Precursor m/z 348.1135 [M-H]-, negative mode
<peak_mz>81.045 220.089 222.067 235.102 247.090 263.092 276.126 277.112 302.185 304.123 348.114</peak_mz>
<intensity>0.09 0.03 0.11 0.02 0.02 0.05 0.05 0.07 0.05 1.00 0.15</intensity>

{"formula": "C17H20ClN3O3", "fragments": "304.123 C16H19ClN3O-, 276.126 C15H19ClN3-, 222.067 C13H8N3O-, 81.045 C4H5N2-", "neutral_losses": "CO2 (carbon dioxide) to 304.123", "smiles": "CC(C)CN(Cc1cccc(Cl)c1)C(=O)c1cc(C(=O)O)nn1C", "name": "5-{[(3-chlorophenyl)methyl](2-methylpropyl)carbamoyl}-1-methyl-1H-pyrazole-3-carboxylic acid", "instrument": "Bruker timsTOF Pro 2", "collision_energy": "20/40/60 eV combined", "ccs": "193.3"}
